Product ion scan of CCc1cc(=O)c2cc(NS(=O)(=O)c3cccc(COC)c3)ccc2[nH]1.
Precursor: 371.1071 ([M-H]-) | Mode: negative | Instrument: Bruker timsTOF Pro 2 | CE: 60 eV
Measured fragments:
63.9612 6 O2S-
91.0545 2 C7H7-
106.0419 9 C7H6O-
121.0653 100 C8H9O-
137.0605 14
143.0627 4
144.0459 10 C9H6NO-
155.0178 3 C7H7O2S-
158.0492 4
159.0682 18
171.0569 16 C10H7N2O-
174.1031 4
185.0269 25 C8H9O3S-
185.0721 12 C11H9N2O-
186.0784 19
187.0872 17 C11H11N2O-
188.1186 3
217.1440 7
